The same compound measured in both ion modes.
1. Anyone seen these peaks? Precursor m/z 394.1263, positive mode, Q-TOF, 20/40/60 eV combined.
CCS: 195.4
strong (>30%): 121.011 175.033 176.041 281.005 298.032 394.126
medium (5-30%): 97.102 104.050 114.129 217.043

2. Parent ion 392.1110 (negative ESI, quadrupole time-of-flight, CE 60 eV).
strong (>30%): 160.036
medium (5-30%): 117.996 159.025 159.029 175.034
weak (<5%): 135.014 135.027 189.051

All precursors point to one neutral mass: 393.1190 from 394.1263 as [M+H]+, 393.1183 from 392.1110 as [M-H]-.
Anyone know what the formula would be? C18H23N3O3S2. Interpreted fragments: from the [M+H]+ precursor, 298.032 C11H12N3O3S2+, 281.005 C11H9N2O3S2+, 176.041 C9H8N2S+, 175.033 C9H7N2S+, 104.050 C7H6N+. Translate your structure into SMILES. CC1CCCCC1NC(=O)CS(=O)(=O)Cc1nnc(-c2ccccc2)s1. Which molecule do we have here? N-(2-methylcyclohexyl)-2-[(5-phenyl-1,3,4-thiadiazol-2-yl)methanesulfonyl]acetamide.
